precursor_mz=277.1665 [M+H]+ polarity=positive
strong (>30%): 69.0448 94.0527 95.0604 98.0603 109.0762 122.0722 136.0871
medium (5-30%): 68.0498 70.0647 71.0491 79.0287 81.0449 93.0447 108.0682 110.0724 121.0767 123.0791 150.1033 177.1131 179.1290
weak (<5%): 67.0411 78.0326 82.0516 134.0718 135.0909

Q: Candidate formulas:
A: C14H20N4O2 (+2.2 ppm), C13H25ClN2O2 (-4.5 ppm), C9H21ClN8 (+5.3 ppm), C13H24O6 (+7.0 ppm); 8 CHNOPSFCl formulas within 10 ppm
Q: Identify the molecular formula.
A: C14H20N4O2
Q: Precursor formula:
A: C14H21N4O2+
Q: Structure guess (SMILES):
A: Cc1nccc(N2CCN(C(=O)C3CCCO3)CC2)n1
Q: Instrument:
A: Bruker timsTOF Pro 2
Q: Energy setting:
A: 60 eV
Q: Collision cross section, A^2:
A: 167.8
